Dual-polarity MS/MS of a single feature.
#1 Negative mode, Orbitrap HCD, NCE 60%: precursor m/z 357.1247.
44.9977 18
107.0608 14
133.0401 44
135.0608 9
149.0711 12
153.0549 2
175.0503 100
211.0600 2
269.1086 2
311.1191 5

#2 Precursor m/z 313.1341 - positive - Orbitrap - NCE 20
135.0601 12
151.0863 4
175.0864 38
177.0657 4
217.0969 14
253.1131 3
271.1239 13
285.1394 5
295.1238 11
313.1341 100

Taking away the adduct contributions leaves 312.1265 from 357.1247 as [M+HCOO]-; 312.1268 from 313.1341 as [M+H]+.
Formula: C18H17FN2O2
Fragments: from the [M+HCOO]- precursor, 175.0503 C9H7N2O2-, 149.0711 C8H9N2O-, 135.0608 C9H8F-, 133.0401 C7H5N2O-, 107.0608 C6H7N2-
Smiles: CC(=O)Nc1cccc(NC(=O)C2(c3ccc(F)cc3)CC2)c1
